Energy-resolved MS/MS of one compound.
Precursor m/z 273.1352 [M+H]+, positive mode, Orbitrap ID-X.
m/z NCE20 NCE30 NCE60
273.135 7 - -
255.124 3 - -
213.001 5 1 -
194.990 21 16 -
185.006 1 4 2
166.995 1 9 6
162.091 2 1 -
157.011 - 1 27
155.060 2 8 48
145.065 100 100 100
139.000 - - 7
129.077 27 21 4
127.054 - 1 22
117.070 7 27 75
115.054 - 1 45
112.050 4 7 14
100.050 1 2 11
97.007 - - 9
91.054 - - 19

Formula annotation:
C14H16N4O2
Assigned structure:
C1C(C(=O)NCCc2n[nH]c(=O)[nH]2)C1c1ccccc1
